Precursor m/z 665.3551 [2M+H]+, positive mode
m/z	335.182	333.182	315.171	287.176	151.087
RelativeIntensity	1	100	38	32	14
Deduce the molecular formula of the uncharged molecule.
C18H24N2O4
Note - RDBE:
8
Known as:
1-({[4-(methylcarbamoyl)phenyl]carbamoyl}methyl)cycloheptane-1-carboxylic acid
Deduced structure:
c1cc(C(=O)NC)ccc1NC(=O)CC1(C(=O)O)CCCCCC1
Instrument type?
Bruker timsTOF Pro 2
CE:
40 eV
CCS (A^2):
252.2
